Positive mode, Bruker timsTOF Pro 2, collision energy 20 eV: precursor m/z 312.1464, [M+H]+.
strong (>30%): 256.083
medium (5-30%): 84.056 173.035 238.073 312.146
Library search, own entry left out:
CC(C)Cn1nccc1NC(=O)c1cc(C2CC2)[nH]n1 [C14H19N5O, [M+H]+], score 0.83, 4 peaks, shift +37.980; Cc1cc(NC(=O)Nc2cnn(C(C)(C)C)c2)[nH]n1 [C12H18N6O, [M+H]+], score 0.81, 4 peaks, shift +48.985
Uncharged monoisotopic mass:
311.1382
So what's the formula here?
C16H17N5O2
Assign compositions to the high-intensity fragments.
256.083 C12H10N5O2+; 173.035 C9H5N2O2+; 84.056 C3H6N3+
What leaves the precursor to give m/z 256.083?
C4H8
What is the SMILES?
CCC(C)n1nccc1NC(=O)c1n[nH]c2ccccc2c1=O
